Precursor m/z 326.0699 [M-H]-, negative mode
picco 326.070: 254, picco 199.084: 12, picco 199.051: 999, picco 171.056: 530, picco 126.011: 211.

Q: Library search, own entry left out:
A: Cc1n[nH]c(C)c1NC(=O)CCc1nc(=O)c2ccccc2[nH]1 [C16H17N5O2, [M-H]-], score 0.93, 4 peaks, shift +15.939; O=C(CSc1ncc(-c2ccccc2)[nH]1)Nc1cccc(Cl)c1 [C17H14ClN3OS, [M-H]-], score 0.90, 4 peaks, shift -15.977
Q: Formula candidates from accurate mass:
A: C17H14ClN3O2 (-0.8 ppm), C14H17NO6S (-1.5 ppm), C9H16Cl2FN7O (-1.7 ppm), C11H19Cl2F4NO (-2.5 ppm); 31 CHNOPSFCl formulas within 5 ppm
Q: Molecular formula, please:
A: C17H14ClN3O2
Q: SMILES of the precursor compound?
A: O=C(CCc1nc(=O)c2ccccc2[nH]1)Nc1cccc(Cl)c1
Q: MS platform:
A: Orbitrap ID-X
Q: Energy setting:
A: NCE 20/30/60 merged
